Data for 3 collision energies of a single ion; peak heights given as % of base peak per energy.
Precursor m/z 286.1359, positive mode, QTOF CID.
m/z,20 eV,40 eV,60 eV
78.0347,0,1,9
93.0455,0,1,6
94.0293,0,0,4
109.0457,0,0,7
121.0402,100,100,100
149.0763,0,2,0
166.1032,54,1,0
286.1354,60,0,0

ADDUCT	[M+H]+
FORMULA	C16H16FN3O
SMILES	c1c(F)cccc1C1CCN(C(=O)Nc2cccnc2)C1
